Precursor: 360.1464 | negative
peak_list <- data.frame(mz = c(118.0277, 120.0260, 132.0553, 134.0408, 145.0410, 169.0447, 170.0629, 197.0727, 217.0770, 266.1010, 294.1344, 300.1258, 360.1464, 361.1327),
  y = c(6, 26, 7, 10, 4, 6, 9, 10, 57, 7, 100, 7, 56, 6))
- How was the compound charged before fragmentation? [M+HCOO]-
- Determine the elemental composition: C16H18FN5O
- Which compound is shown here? 3-fluoro-4-{3-hydroxy-3-[(4-methyl-4H-1,2,4-triazol-3-yl)methyl]piperidin-1-yl}benzonitrile
- SMILES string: Cn1cnnc1CC1(O)CCCN(c2ccc(C#N)cc2F)C1
- Which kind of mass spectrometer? Bruker timsTOF Pro 2
- Energy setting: stepped 20/40/60 eV
- CCS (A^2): 182.3
